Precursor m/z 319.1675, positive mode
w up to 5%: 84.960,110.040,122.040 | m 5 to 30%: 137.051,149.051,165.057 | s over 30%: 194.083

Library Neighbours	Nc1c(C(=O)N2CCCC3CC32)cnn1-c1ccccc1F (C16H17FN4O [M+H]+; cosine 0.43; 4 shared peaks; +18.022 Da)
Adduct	[M+H]+
Formula	C15H19FN6O
Smiles	O=C(NCc1nnnn1-c1ccc(F)cc1)NC1CCCCC1
Instrument	Orbitrap ID-X
Collision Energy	NCE 15/20/60 merged
